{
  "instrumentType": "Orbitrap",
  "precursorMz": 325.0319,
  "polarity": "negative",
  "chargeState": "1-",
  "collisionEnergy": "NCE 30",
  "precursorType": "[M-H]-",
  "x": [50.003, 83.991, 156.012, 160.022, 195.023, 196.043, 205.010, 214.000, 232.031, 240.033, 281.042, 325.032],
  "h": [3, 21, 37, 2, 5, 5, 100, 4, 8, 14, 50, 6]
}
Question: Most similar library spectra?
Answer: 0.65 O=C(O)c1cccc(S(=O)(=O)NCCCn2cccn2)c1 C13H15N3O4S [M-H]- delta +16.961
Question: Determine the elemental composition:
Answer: C13H14N2O4S2
Question: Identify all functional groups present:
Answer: carboxylic acid, sulfonamide, benzene ring, thiazole
Question: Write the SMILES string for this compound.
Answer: CC(C)(NS(=O)(=O)c1cccc(C(=O)O)c1)c1nccs1
